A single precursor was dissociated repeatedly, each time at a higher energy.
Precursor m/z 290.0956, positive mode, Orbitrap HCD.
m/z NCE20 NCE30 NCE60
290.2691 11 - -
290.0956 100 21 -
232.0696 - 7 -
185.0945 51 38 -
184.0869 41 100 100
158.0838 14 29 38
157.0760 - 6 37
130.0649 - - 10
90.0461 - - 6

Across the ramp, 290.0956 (C14H16N3O2S+) is the base peak at the low end and 184.0869 (C11H10N3+) at the high end.
1. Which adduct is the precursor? [M+H-H2O]+
2. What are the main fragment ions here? 185.0945 C11H11N3+; 184.0869 C11H10N3+; 158.0838 C10H10N2+; 157.0760 C10H9N2+
3. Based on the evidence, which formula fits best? C14H17N3O3S
4. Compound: N-{2-hydroxy-2-[4-(1H-pyrazol-1-yl)phenyl]ethyl}cyclopropanesulfonamide
5. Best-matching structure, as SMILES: O=S(=O)(NCC(O)c1ccc(-n2cccn2)cc1)C1CC1
